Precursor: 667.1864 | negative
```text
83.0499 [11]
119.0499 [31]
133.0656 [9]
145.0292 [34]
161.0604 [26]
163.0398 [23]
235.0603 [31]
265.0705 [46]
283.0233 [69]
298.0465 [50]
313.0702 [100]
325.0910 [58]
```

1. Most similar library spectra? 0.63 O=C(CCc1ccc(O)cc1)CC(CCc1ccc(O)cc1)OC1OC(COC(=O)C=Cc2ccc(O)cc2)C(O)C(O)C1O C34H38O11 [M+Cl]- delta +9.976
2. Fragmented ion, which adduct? [M+HCOO]-
3. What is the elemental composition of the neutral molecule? C29H34O15
4. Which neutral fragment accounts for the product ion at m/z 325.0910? C15H18O9
5. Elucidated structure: COc1ccc(-c2cc(=O)c3c(O)c(OC)c(OC4OC(CO)C(O)C(O)C4OC4OC(C)C(O)C(O)C4O)cc3o2)cc1
6. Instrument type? Orbitrap ID-X
7. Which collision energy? stepped or merged NCE 15/20/60
